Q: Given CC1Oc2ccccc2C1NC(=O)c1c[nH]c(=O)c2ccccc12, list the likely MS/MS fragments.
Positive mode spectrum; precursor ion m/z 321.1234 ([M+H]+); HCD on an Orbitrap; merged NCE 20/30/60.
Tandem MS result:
large [above 30% of base peak]: [105.0698 [C8H9+] 133.0647 [C9H9O+] 172.0393 [C10H6NO2+] 189.0658 [C10H9N2O2+]]
medium [5-30%]: [89.0385 [C7H5+] 128.0494 [C9H6N+] 144.0443 [C9H6NO+] 146.0600 [C9H8NO+] 162.0549 [C9H8NO2+] 321.1231 [C19H17N2O3+]]
small [below 5%]: [44.0131 [CH2NO+] 79.0542 [C6H7+] 116.0494 [C8H6N+] 117.0334 [C8H5O+] 171.0554 [C10H7N2O+]]
